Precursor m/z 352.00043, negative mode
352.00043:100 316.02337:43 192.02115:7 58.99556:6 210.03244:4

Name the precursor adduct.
[M+Cl]-
Proposed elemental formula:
C13H16ClNO2S2
Identify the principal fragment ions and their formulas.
316.02337 C13H15ClNO2S2-, 210.03244 C10H9ClNO2-, 58.99556 C2H3S-
Which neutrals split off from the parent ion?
ClH (hydrogen chloride) to 316.02337
Which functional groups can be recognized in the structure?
amide, alcohol, thioether, benzene ring, aryl chloride
Resolved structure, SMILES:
O=C(NCC1(O)CSCCSC1)c1cccc(Cl)c1
Which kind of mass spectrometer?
Orbitrap ID-X
CE:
NCE 15/20/60 merged
